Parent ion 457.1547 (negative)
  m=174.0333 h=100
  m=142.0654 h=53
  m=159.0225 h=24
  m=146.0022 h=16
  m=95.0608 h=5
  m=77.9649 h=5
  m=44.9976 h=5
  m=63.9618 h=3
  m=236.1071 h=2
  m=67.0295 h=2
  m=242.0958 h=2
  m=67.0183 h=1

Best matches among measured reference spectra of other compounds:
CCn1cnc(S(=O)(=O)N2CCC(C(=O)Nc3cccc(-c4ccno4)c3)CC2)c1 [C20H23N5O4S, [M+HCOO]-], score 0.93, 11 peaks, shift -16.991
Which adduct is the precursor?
[M+HCOO]-
MONOISOTOPIC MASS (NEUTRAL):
412.1569
Which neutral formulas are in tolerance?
C21H24N4O3S (-1.0 ppm), C22H17FN8 (+1.2 ppm), C16H28O12 (-3.8 ppm); 79 CHNOPSFCl formulas within 5 ppm
Give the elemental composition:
C21H24N4O3S
Parent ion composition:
C22H25N4O5S-
Tentative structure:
CCn1cnc(S(=O)(=O)N2CCC(C(=O)Nc3cccc4ccccc34)CC2)c1
What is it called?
1-[(1-ETHYL-1H-IMIDAZOL-4-YL)SULFONYL]-N-(NAPHTHALEN-1-YL)PIPERIDINE-4-CARBOXAMIDE
Instrument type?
Orbitrap ID-X
CE:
60% (normalized)
